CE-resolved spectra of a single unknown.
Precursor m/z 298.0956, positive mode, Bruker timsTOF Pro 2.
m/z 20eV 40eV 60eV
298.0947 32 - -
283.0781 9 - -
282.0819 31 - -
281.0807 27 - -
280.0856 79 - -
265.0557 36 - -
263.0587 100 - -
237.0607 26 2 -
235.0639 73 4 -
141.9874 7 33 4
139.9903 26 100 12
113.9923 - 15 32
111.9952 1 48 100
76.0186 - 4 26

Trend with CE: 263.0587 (C13H12ClN2O2+) dominant early, 111.9952 (C5H3ClN+) dominant late.
What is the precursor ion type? [M+H]+
Molecular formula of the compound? C13H16ClN3O3
Suggested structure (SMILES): NC(=O)CC1(O)CCCN(C(=O)c2cncc(Cl)c2)C1
